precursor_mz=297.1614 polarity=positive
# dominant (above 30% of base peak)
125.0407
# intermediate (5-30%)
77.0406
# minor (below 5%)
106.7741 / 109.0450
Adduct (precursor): [M+H]+
Molecular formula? C15H21FN2O3
Product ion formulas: 125.0407 C7H6FO+, 109.0450 C7H6F+
Diagnostic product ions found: 109.0450 = fluorobenzyl
2D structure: CCOc1ccc(CNC(=O)NCC2CCOC2)cc1F
Which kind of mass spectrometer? Bruker timsTOF Pro 2
Energy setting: 60 eV
CCS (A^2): 245.4
